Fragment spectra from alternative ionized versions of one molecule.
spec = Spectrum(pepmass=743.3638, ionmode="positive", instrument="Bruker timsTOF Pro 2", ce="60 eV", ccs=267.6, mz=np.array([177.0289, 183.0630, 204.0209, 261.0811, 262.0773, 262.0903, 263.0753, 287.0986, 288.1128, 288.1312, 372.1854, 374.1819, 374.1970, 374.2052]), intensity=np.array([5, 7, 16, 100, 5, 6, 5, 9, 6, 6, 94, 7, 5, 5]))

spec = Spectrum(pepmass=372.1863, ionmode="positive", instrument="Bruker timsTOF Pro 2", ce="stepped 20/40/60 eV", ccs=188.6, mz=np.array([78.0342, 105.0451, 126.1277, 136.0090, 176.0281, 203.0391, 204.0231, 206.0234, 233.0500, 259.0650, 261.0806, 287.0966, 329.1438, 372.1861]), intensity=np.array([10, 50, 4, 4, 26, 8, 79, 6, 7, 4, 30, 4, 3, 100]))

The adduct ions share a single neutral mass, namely 371.1783 from 743.3638 as [2M+H]+; 371.1790 from 372.1863 as [M+H]+.
Question: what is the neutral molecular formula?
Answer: C19H25N5OS
Question: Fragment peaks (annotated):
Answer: from the [2M+H]+ precursor, 372.1854 C19H26N5OS+, 262.0773 C11H12N5OS+, 261.0811 C12H13N4OS+
Question: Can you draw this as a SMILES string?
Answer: c1(C(=O)N2CCCN(CC3CCC3)CC2)csc(Nc2ccccn2)n1
Question: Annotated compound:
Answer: N-{4-[4-(cyclobutylmethyl)-1,4-diazepane-1-carbonyl]-1,3-thiazol-2-yl}pyridin-2-amine
